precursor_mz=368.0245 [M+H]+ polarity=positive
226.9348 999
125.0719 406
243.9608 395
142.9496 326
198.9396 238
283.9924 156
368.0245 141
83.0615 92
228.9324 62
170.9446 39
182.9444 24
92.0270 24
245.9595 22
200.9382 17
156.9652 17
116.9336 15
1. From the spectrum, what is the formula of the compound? C14H14BrN3O4
2. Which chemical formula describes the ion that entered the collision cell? C14H15BrN3O4+
3. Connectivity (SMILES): Cc1nc(C(C)(C)NC(=O)c2cc(Br)cc(C(=O)O)c2)no1
4. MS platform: Bruker timsTOF Pro 2
5. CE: stepped 20/40/60 eV
6. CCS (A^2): 180.0
